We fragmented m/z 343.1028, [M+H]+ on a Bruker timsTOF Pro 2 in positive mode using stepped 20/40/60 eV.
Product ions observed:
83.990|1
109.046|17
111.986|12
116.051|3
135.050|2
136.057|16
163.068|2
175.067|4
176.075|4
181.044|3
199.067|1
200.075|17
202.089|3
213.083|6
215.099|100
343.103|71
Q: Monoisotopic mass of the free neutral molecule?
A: 342.0951
Q: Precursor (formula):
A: C17H16FN4OS+
Q: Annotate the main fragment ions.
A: 215.099 C13H12FN2+; 200.075 C12H9FN2+; 109.046 C7H6F+
Q: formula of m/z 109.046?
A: C7H6F+
Q: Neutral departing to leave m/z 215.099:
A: C4H4N2OS
Q: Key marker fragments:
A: 109.046 = fluorobenzyl
Q: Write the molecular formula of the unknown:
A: C17H15FN4OS
Q: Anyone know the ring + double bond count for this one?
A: 12
Q: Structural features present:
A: amide; benzene ring; pyrrolidine; imidazole; thiazole; aryl fluoride
Q: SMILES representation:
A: O=C(c1cscn1)N1CCCC1c1nc(-c2ccccc2F)c[nH]1
Q: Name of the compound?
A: 4-{2-[4-(2-fluorophenyl)-1H-imidazol-2-yl]pyrrolidine-1-carbonyl}-1,3-thiazole
